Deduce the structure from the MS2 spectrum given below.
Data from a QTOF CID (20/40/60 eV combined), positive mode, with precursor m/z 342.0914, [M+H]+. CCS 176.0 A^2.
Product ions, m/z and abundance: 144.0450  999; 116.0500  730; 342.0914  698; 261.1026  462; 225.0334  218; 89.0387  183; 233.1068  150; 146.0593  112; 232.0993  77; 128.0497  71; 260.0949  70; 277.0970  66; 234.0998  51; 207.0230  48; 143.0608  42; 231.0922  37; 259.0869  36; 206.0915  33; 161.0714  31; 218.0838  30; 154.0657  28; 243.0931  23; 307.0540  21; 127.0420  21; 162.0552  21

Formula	C17H15N3O3S
Smiles	NS(=O)(=O)c1ccc2c(c1)N(C(=O)c1cc3ccccn3c1)CC2
